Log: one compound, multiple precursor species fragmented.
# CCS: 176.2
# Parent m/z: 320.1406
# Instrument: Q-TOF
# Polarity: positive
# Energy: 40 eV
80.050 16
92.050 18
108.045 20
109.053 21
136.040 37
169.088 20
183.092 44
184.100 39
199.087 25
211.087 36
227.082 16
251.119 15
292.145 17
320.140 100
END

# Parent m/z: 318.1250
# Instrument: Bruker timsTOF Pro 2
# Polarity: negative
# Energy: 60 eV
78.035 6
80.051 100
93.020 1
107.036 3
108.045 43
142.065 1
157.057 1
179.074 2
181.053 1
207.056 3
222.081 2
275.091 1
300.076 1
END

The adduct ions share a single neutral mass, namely 319.1333 from 320.1406 as [M+H]+, 319.1323 from 318.1250 as [M-H]-.
What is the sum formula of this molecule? C19H17N3O2. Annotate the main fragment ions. from the [M+H]+ precursor, 211.087 C13H11N2O+, 199.087 C12H11N2O+, 184.100 C12H12N2+, 183.092 C12H11N2+, 136.040 C7H6NO2+. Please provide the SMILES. Cn1ccc(C(=O)Nc2ccc(Cc3ccncc3)cc2)cc1=O.
